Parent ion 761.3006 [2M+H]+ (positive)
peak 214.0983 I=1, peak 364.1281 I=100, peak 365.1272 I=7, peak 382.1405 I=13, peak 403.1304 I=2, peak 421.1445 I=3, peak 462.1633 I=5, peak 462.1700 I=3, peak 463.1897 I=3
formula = C18H19F3N4O2
smiles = FC(F)(F)C1CCC(C(=O)Nc2ccc(-n3ccc(C(N)=O)n3)cc2)CC1
instrument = Bruker timsTOF Pro 2
collision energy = 60 eV
ccs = 269.9
